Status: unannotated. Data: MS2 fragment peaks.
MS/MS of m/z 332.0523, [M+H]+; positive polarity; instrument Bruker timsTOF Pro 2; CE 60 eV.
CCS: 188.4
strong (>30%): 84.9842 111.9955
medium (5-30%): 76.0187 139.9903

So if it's [M+H]+, the molecule itself is 332.0523 - 1.0073 = 331.0450 Da.
Elemental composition C12H9ClF3N5O (+0.8 ppm, RDBE 9), picked from 93 formulas within 10 ppm.
Given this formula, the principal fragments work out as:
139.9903 C6H3ClNO+, loss of C6H7F3N4
76.0187 C5H2N+, loss of C7H8ClF3N4O
Assign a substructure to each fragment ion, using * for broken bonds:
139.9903 *C(=O)c1ccncc1Cl
76.0187 *c1ccncc1*
The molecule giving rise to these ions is O=C(c1ccncc1Cl)N1CCn2c(nnc2C(F)(F)F)C1 (C12H9ClF3N5O).
